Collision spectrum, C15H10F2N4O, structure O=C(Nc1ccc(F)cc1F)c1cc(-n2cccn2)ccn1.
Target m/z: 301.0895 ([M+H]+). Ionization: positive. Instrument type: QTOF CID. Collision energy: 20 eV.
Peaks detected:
#m/e,RelativeIntensity (%)
144.0560,100
172.0510,90
301.0902,86
283.0796,33
147.0558,4
183.0382,4
162.0663,3
